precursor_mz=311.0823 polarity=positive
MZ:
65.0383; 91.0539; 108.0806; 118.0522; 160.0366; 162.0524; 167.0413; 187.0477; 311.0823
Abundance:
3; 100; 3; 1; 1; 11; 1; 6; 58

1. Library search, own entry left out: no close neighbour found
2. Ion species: [M+H]+
3. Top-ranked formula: C15H13F3N2S
4. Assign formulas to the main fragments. 162.0524 C7H7F3N+, 91.0539 C7H7+
5. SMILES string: FC(F)(F)c1cccc(NC(=S)NCc2ccccc2)c1
6. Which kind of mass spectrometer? Orbitrap ID-X
7. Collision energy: NCE 15/20/30/60 merged
